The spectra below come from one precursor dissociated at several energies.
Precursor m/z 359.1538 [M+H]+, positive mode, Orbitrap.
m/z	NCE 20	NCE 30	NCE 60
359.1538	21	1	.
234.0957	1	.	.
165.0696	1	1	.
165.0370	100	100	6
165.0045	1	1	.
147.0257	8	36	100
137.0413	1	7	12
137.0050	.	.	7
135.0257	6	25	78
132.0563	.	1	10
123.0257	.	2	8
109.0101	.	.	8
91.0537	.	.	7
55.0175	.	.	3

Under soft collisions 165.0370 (C9H9OS+) leads; under hard collisions 147.0257 (C9H7S+) leads.
{"formula": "C18H22N4O2S", "smiles": "CCSc1ccccc1C(=O)N1CCC(n2cc(NC(C)=O)cn2)C1"}
